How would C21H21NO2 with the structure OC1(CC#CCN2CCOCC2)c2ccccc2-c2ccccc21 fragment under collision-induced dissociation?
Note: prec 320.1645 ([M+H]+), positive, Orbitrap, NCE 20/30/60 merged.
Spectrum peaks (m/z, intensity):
m/z,norm. int.,label
100.0755,40,C5H10NO+
165.0698,100,C13H9+
181.0647,47,C13H9O+
215.0856,29,C17H11+
231.1167,42,
300.1382,40,
302.1539,100,C21H20NO+
320.1644,42,C21H22NO2+
